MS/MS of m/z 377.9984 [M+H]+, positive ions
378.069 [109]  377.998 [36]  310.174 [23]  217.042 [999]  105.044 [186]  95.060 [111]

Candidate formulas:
C15H9Cl2N5OS (+1.7 ppm), C11HF6N7S (-1.9 ppm), C8H8ClF3N5O5P (+2.0 ppm), C13H8ClN7OS2 (-2.4 ppm), C15H11ClF3NOS2 (-3.0 ppm); 77 CHNOPSFCl formulas within 5 ppm
Chemical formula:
C15H9Cl2N5OS
Best-matching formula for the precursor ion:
C15H10Cl2N5OS+
Annotation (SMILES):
c1cc(-c2nnc3sc(COc4ccc(Cl)cc4Cl)nn23)ccn1
MS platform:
Orbitrap ID-X
Which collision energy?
NCE 30%
